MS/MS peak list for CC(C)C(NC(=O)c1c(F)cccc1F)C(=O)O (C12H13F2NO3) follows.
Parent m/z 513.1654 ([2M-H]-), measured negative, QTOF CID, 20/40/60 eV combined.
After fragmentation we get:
256.0792 999
142.0503 724
99.0466 50
95.0301 33
68.0495 29
